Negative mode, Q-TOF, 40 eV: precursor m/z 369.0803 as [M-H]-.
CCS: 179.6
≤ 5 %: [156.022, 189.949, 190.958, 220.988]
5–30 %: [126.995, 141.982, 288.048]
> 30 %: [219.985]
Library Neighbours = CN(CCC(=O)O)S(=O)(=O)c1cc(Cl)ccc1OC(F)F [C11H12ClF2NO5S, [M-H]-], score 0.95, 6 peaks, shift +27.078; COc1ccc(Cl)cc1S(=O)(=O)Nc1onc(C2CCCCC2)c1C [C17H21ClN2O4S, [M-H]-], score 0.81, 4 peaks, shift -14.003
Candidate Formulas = C12H17ClF6N2O2 (-1.9 ppm), C15H19ClN4O3S (+2.5 ppm), C11H21Cl2N6O2P (+9.5 ppm), C13H19FO11 (-9.6 ppm), C21H16F2O2S (+9.9 ppm); 155 CHNOPSFCl formulas within 10 ppm
Formula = C15H19ClN4O3S
Fragments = 288.048 C12H15ClNO3S-, 219.985 C7H7ClNO3S-, 126.995 C6H4ClO-
Smiles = CN(Cc1nnc[nH]1)S(=O)(=O)c1cc(Cl)ccc1OCCC1CC1
Name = 5-chloro-2-(2-cyclopropylethoxy)-N-methyl-N-[(4H-1,2,4-triazol-3-yl)methyl]benzene-1-sulfonamide
